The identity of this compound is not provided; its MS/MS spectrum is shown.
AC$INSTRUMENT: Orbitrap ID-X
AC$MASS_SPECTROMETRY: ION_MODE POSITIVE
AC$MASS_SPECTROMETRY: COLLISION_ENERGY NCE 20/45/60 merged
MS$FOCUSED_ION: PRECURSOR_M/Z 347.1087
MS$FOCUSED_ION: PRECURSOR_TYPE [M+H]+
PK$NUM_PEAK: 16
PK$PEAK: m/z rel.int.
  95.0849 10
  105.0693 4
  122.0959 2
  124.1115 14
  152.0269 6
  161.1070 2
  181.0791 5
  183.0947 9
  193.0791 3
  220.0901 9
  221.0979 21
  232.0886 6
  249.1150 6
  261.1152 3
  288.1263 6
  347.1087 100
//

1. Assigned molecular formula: C17H19ClN4S
2. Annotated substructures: aniline nitrogen; nitrile; benzene ring; aryl chloride
3. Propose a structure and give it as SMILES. CC1CCC2(CC1)C(Nc1cccc(Cl)c1)=NC(=S)N2CC#N
